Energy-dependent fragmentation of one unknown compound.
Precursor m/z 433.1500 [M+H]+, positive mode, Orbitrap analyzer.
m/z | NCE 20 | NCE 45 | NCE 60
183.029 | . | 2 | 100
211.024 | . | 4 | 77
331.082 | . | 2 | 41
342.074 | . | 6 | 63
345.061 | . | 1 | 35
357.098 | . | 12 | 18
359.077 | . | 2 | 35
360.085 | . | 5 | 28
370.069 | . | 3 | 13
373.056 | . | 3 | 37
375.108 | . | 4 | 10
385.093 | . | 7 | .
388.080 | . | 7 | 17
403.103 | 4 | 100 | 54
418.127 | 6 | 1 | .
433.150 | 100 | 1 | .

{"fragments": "403.103 C20H19O9+; 357.098 C19H17O7+", "formula": "C22H24O9", "class": "Phenylpropanoids and polyketides > Flavonoids > O-methylated flavonoids", "np_class": "Shikimates and Phenylpropanoids; Flavonoids; Flavonols", "smiles": "O(C)c1c(OC)cc(OC)c2c(=O)c(OC)c(-c3cc(OC)c(OC)c(OC)c3)oc12", "name": "Hibiscetin heptamethyl ether"}
